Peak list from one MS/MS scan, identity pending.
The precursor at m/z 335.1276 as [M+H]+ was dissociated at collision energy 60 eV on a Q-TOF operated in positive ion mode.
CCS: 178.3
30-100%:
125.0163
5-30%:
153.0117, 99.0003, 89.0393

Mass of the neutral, [M+H]+ basis: 335.1276 - 1.0073 = 334.1203 Da
Accurate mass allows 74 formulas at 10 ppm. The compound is C16H19ClN4O2 (+2.0 ppm, 9 rings plus double bonds).
Peak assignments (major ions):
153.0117 C8H6ClO+, loss of C8H14N4O
125.0163 C7H6Cl+, loss of C9H14N4O2; chlorobenzyl
89.0393 C7H5+, loss of C9H15ClN4O2
Explained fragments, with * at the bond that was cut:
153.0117 *C(=O)c1cccc(Cl)c1C
125.0163 *c1cccc(Cl)c1C
89.0393 *c1cccc(*)c1C
Taken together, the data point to 3-[(2S,4R)-1-(3-chloro-2-methylbenzoyl)-4-methoxypyrrolidin-2-yl]-4-methyl-4H-1,2,4-triazole (C16H19ClN4O2; COC1CC(c2nncn2C)N(C(=O)c2cccc(Cl)c2C)C1).
